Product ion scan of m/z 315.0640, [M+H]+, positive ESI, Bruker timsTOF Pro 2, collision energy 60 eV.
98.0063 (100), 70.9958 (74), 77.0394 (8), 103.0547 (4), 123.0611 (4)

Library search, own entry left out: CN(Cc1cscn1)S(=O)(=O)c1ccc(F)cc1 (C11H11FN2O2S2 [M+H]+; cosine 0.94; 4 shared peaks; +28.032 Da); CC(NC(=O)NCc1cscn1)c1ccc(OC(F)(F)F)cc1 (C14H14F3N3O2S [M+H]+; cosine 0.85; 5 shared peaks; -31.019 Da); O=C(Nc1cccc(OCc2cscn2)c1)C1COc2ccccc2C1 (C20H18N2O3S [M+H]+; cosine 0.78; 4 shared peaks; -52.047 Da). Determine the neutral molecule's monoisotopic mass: 314.0559. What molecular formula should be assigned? C13H15FN2O2S2. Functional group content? sulfonamide; benzene ring; thiazole; aryl fluoride. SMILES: Cc1cc(S(=O)(=O)N(C)Cc2cscn2)cc(C)c1F.
